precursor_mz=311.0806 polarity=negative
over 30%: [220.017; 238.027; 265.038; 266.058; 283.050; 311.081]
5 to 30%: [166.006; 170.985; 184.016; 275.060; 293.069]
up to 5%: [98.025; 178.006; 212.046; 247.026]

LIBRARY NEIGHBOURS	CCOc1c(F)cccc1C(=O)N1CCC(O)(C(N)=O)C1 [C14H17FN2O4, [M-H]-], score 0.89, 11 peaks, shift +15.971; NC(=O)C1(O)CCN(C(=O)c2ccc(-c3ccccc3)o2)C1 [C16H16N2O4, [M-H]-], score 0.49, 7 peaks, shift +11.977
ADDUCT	[M-H]-
FORMULA	C14H17ClN2O4
PRECURSOR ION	C14H16ClN2O4-
FRAGMENTS	293.069 C14H14ClN2O3-, 283.050 C12H12ClN2O4-, 275.060 C14H12ClN2O2-, 266.058 C13H13ClNO3-, 265.038 C12H10ClN2O3-, 238.027 C11H9ClNO3-, 220.017 C11H7ClNO2-, 166.006 C8H5ClNO-
SMILES	CCOc1cc(Cl)ccc1C(=O)N1CCC(O)(C(N)=O)C1
NAME	1-(4-chloro-2-ethoxybenzoyl)-3-hydroxypyrrolidine-3-carboxamide
INSTRUMENT	Bruker timsTOF Pro 2
COLLISION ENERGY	20 eV
CCS	170.9
